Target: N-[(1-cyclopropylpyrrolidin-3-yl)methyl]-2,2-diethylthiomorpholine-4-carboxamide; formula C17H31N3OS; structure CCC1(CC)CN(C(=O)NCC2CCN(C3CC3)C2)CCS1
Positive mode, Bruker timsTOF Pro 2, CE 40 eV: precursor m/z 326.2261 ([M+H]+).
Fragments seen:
# intense, 30-100%
167.119 [C9H15N2O+]
# moderate, 5-30%
125.072 [C6H9N2O+], 122.097 [C8H12N+]
# faint, 0-5%
160.116 [C8H18NS+], 124.113 [C8H14N+], 104.017 [C3H6NOS+]
